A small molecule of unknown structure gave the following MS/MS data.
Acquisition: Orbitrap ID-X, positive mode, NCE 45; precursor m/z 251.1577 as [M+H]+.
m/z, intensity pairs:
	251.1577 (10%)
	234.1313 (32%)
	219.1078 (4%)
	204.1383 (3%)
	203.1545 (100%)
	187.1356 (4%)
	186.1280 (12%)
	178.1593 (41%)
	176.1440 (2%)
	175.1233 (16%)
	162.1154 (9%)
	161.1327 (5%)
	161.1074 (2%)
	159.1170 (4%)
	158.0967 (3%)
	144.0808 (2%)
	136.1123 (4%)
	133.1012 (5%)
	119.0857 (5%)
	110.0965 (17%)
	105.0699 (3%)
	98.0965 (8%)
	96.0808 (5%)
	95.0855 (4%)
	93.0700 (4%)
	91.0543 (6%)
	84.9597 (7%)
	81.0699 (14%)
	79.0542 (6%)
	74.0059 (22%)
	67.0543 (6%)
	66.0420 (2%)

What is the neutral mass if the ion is [M+H]+? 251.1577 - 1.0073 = 250.1504 Da.
Searched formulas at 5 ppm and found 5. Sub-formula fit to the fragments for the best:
C14H22N2S +0.2 ppm, 96%
C11H23FN2OS -4.4 ppm, 22%
C11H20F2N2O2 +4.6 ppm, 15%
Only C14H22N2S explains m/z 159.1170, assigning it to C12H15+; C11H23FN2OS does not.
Top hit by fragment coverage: C14H22N2S [+0.2 ppm, RDBE 5]
Reading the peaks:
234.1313 C14H20NS+, loss of ammonia (H3N)
203.1545 C13H19N2+, loss of methanethiol (CH4S)
178.1593 C12H20N+, loss of C2H3NS
110.0965 C7H12N+, loss of C7H11NS
74.0059 C2H4NS+, loss of C12H19N
Fragment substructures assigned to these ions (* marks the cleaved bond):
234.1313 *C(=NC1(C2=C(*)CCCC2)CCCCC1)SC
203.1545 *C1=NC2(CCCCC2)C2=C(CCCC2)N1
178.1593 *NC1=C(C2(*)CCCCC2)CCCC1
74.0059 *N=C(*)SC
The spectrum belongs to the C14H22N2S compound CSC1=NC2(CCCCC2)C2=C(CCCC2)N1.
